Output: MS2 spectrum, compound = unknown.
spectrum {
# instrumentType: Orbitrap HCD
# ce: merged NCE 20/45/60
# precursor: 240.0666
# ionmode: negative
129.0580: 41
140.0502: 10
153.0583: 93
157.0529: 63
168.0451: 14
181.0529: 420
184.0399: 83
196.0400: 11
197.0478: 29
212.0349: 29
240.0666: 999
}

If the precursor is [M-H]-, then M = 240.0666 + 1.0073 = 241.0739 Da.
Filtering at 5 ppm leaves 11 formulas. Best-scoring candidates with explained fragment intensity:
C14H11NO3 -0.1 ppm, 100%
C12H13F2NS +0.8 ppm, 22%
C6H13ClFN5O2 -1.3 ppm, 79%
C7H17ClN3O2P -3.4 ppm, 14%
C8H12N5O2P +4.2 ppm, 96%
best_formula=C14H11NO3 ppm_error=-0.1 rdbe=10
Peak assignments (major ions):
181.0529 C12H7NO-, loss of C2H3O2
153.0583 C11H7N-, loss of C3H3O3
From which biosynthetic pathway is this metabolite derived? Alkaloids / Tryptophan alkaloids
Give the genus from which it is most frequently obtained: Clausena
Compound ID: Clausine E; molecular formula C14H11NO3; SMILES COC(=O)c1cc(O)c2[nH]c3ccccc3c2c1
